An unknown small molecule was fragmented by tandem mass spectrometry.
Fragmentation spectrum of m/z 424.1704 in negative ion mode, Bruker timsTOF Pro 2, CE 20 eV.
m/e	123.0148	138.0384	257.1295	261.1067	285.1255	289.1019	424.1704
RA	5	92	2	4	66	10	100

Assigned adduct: [M-H]-. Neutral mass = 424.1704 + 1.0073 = 425.1777 Da.
Taking C23H27N3O3S from the 136 candidates at 10 ppm (+0.9 ppm error, RDBE 12).
Peak-by-peak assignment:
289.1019 C15H17N2O2S-, loss of C8H9NO
285.1255 C16H17N2O3-, loss of C7H9NS
261.1067 C14H17N2OS-, loss of C9H9NO2
138.0384 C7H8NS-, loss of C16H18N2O3
123.0148 C6H5NS-, loss of C17H21N2O3
Fragmentation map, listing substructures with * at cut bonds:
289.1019 *C(=O)C1CCCCN1CC(=O)Nc1cccc(SC)c1
285.1255 *C(=O)CN1CCCCC1C(=O)Nc1ccc2c(c1)CCO2
261.1067 *C1CCCCN1CC(=O)Nc1cccc(SC)c1
138.0384 *Nc1cccc(SC)c1
In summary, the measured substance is CSc1cccc(NC(=O)CN2CCCCC2C(=O)Nc2ccc3c(c2)CCO3)c1, of composition C23H27N3O3S.
